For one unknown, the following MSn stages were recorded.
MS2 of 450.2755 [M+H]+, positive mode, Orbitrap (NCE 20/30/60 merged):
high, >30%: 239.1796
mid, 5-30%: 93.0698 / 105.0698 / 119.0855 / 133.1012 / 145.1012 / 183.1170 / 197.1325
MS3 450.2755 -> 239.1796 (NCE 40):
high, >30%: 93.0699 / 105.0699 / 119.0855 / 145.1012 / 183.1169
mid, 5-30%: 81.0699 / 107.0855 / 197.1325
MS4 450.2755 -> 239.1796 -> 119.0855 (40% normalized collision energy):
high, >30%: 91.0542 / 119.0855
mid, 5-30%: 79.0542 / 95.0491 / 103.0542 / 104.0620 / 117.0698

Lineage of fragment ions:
C27H36N3O3+ -(C9H13N3O3)-> C18H23+ -(C9H12)-> C9H11+
- Which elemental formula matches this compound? C27H35N3O3
- SMILES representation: Cc1ccc(C23CC4CC(CC(C(=O)N5CCC6(CC5)NC(=O)N(C)C6=O)(C4)C2)C3)cc1C
